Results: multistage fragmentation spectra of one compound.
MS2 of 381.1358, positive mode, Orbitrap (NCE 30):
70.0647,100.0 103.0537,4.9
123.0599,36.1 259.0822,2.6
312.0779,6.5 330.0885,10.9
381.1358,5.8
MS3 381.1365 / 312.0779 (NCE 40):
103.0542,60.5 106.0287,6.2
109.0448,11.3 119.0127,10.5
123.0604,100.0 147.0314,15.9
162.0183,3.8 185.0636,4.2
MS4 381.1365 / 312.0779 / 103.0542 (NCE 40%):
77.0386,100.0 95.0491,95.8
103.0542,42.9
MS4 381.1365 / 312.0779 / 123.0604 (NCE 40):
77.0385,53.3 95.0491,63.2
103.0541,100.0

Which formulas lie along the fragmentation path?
C20H18FN4O3+, minus C4H7N gives C16H11FN3O3+, minus C8H4FN3O3 gives C8H7+
C20H18FN4O3+, minus C4H7N gives C16H11FN3O3+, minus C8H3N3O3 gives C8H8F+
{"adduct": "[M+H]+", "formula": "C20H17FN4O3", "smiles": "O=C1c2cc3nnn(CCc4cccc(F)c4)c(=O)c3cc2OCN1C1CC1", "name": "Tulrampator"}
